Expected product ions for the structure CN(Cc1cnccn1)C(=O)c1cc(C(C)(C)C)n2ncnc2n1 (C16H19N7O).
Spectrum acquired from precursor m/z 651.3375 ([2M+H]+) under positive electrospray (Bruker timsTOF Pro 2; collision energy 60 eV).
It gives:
326.1726 100
298.1770 10
283.1290 2
205.1091 4
203.0917 3
177.1124 2
175.0973 11
150.0671 4
123.0810 3
122.0740 3
93.0451 3
CCS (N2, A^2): 246.8
